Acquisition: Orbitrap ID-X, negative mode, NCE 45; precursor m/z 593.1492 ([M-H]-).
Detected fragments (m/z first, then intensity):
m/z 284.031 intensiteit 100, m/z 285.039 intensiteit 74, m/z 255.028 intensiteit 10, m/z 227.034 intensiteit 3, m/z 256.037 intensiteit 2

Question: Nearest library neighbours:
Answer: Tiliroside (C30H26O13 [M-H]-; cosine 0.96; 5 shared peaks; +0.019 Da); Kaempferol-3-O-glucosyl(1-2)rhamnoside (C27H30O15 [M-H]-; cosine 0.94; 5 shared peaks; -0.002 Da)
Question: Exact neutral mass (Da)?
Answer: 594.1585
Question: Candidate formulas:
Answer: C41H23FN2S (-0.2 ppm), C30H20F2N8O4 (-1.8 ppm), C17H33ClF5N6O5PS (-2.5 ppm), C25H32F2O12S (-3.0 ppm), C27H30O15 (-3.4 ppm); 448 CHNOPSFCl formulas within 5 ppm
Question: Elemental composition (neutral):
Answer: C27H30O15
Question: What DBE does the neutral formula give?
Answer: 13
